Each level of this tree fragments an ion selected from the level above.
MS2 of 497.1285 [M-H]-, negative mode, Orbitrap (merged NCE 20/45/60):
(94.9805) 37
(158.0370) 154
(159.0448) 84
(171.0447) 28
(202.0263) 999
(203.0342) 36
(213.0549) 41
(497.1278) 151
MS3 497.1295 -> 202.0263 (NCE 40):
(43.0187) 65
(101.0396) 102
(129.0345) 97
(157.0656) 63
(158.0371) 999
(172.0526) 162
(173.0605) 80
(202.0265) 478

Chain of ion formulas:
C22H25O13- -(C11H19O9)-> C11H6O4-
- MolecularFormula: C22H26O13
- Chemotaxonomic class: Organooxygen compounds / Carbohydrates and carbohydrate conjugates
- SMILES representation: O=C(O)c1cc(OC2OC(COC3OCC(O)C(O)C3O)C(O)C(O)C2O)c2ccccc2c1O
